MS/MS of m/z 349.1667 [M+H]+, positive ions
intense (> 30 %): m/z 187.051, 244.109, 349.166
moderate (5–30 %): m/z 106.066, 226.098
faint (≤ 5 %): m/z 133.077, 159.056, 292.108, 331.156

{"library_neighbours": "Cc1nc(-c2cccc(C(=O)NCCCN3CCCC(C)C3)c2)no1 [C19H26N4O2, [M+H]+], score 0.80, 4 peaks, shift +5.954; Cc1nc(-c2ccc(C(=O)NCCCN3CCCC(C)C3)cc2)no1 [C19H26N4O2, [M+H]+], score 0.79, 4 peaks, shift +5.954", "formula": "C20H20N4O2", "fragments": "244.109 C13H14N3O2+, 226.098 C13H12N3O+, 187.051 C10H7N2O2+", "smiles": "c1ccnc(C(C)N(C(=O)c2nn(C)c3ccccc3c2=O)C2CC2)c1", "instrument": "Bruker timsTOF Pro 2", "collision_energy": "20 eV", "ccs": "179.0"}
